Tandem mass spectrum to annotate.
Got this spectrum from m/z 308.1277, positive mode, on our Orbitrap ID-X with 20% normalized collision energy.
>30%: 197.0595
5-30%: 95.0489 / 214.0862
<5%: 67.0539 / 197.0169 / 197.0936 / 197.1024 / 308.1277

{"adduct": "[M+H]+", "neutral_mass": "307.1208", "fragments": "214.0862 C13H12NO2+, 197.0595 C13H9O2+, 95.0489 C6H7O+", "formula": "C19H17NO3", "rdbe": "12", "groups": "amide; benzene ring; furan", "smiles": "c1cccc(Oc2ccc(C(=O)NCCc3ccoc3)cc2)c1"}
